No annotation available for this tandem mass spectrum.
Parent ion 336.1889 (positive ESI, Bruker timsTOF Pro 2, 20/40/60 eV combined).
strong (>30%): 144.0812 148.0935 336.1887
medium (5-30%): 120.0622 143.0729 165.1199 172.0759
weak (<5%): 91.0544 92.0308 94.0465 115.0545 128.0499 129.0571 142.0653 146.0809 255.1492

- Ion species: [M+H]+
- Suggest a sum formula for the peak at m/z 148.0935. C7H12F2N+
- Formula: C18H23F2N3O
- How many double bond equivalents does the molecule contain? 8
- Annotation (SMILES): Cc1ccc2c(CC(=O)NC3CCN(CC(F)F)CC3)c[nH]c2c1
